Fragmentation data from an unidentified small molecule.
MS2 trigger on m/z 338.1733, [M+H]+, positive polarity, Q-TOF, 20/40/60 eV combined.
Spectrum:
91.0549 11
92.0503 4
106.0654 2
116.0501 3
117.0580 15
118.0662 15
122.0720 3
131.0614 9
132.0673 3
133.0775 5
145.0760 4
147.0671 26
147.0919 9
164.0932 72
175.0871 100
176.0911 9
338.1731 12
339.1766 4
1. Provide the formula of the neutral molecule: C17H19N7O
2. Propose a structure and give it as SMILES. Cc1nc(NC2CC(=O)N(C)C2c2cccnc2)c2cnn(C)c2n1
3. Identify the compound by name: (4R,5S)-4-({1,6-dimethyl-1H-pyrazolo[3,4-d]pyrimidin-4-yl}amino)-1-methyl-5-(pyridin-3-yl)pyrrolidin-2-one
